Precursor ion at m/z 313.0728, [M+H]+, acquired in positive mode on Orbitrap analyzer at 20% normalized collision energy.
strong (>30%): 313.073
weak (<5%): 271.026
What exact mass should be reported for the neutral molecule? 312.0657
Deduce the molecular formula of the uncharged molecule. C13H11F3N4S
In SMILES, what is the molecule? CCCc1nn2c(-c3cccc(C(F)(F)F)c3)nnc2s1
